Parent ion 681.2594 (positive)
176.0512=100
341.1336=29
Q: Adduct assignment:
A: [2M+H]+
Q: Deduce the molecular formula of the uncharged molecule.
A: C16H21FN2O3S
Q: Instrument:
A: Bruker timsTOF Pro 2
Q: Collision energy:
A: 40 eV
Q: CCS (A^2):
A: 241.6
